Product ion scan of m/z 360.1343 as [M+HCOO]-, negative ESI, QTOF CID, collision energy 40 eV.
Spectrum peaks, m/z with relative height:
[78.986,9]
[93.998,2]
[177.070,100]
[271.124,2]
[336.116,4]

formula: C12H21N5O3S
groups: sulfonamide; urea; pyrazole
smiles: C1CCN(S(C)(=O)=O)CCN1C(=O)NCc1cn[nH]c1C
name: 4-methanesulfonyl-N-[(3-methyl-1H-pyrazol-4-yl)methyl]-1,4-diazepane-1-carboxamide
